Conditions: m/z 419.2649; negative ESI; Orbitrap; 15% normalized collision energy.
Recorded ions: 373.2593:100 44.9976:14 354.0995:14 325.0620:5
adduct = [M+HCOO]-
neutral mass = 374.2682
precursor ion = C22H35N4O4-
fragments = 373.2593 C21H33N4O2-
neutral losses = CH2O2 (formic acid from the adduct) to 373.2593
formula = C21H34N4O2
groups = tertiary amine, nitrile, morpholine
smiles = C(C)CCC1CCC(c2nc(C#N)c(NCCCN3CCOCC3)o2)CC1
